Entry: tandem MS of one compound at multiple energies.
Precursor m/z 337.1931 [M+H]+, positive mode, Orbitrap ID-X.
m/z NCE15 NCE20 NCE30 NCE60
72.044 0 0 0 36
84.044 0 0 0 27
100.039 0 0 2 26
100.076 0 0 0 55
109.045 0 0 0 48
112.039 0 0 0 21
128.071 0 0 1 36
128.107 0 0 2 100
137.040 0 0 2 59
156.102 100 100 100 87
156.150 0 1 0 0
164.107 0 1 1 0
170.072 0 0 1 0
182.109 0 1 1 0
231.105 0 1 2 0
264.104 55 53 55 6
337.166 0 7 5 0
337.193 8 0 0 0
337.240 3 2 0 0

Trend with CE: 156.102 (C8H14NO2+) dominant early, 128.107 (C7H14NO+) dominant late.
Q: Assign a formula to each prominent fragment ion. 264.104 C14H15FNO3+; 156.102 C8H14NO2+; 137.040 C8H6FO+; 128.107 C7H14NO+; 128.071 C6H10NO2+; 112.039 C5H6NO2+; 109.045 C7H6F+; 100.076 C5H10NO+. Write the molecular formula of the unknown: C18H25FN2O3. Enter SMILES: CCN(CC)C(=O)CCC(=O)N1CCC(Oc2cccc(F)c2)C1.
